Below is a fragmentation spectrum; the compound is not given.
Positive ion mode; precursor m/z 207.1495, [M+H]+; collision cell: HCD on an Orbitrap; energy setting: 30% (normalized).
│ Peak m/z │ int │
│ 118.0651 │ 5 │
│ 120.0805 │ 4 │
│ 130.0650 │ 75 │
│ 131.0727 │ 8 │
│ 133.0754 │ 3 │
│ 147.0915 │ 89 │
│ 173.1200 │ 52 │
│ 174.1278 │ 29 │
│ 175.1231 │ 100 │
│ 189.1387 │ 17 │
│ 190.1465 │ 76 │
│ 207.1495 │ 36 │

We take [M+H]+, so the intact neutral weighs 207.1495 - 1.0073 = 206.1422 Da.
For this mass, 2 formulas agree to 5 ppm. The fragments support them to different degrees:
C12H18N2O +1.5 ppm, 84%
C9H19FN2O2 -4.0 ppm, 0%
Only C12H18N2O explains m/z 174.1278, assigning it to C12H16N+; C9H19FN2O2 does not.
The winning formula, C12H18N2O, shows a +1.5 ppm deviation and RDBE 5.
Fragments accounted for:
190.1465 C12H18N2+, loss of HO
189.1387 C12H17N2+, loss of water (H2O)
175.1231 C11H15N2+, loss of CH4O
174.1278 C12H16N+, loss of H3NO
173.1200 C12H15N+, loss of H4NO
147.0915 C9H11N2+, loss of C3H8O
130.0650 C9H8N+, loss of C3H11NO
The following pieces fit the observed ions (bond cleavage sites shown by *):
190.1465 *NC=Nc1ccc(CCCC)cc1C
189.1387 *NC=Nc1ccc(CCCC)cc1C
174.1278 *C=Nc1ccc(CCCC)cc1C
173.1200 *C=Nc1ccc(CCCC)cc1C
Solution: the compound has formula C12H18N2O and SMILES CCCCc1ccc(N=CNO)c(C)c1.
Classification: Benzene and substituted derivatives / Toluenes
